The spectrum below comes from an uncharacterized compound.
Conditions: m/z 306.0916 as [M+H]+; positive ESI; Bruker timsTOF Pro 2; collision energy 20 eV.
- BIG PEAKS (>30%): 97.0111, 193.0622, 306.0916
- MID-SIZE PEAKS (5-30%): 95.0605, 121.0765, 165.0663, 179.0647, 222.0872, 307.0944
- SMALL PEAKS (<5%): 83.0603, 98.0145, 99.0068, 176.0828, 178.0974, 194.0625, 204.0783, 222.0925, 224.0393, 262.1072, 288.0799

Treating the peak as [M+H]+ leaves a neutral of 306.0916 - 1.0073 = 305.0843 Da.
Taking C14H15N3O3S from the 53 candidates at 10 ppm (+3.0 ppm error, RDBE 9).
Taking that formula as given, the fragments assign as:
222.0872 C10H12N3O3+, loss of C4H4S
193.0622 C9H9N2O3+, loss of C5H7NS
165.0663 C8H9N2O2+, loss of C6H7NOS
121.0765 C7H9N2+, loss of C7H7NO3S
97.0111 C5H5S+, loss of C9H11N3O3
The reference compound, Cn1cc(C2C(C(=O)O)CC(=O)N2Cc2ccsc2)cn1, has the formula C14H15N3O3S.
